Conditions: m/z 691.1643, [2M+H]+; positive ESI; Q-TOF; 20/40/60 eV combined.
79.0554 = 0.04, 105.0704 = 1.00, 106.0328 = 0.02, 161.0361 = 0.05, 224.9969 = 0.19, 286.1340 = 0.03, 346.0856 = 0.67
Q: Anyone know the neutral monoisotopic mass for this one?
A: 345.0783
Q: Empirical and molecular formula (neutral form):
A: C16H15N3O4S
Q: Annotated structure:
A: c1ccc(CNS(=O)(=O)c2ccc3[nH]c(=O)[nH]c(=O)c3c2)cc1C
Q: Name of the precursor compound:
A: N-[(3-methylphenyl)methyl]-2,4-dioxo-1,2,3,4-tetrahydroquinazoline-6-sulfonamide
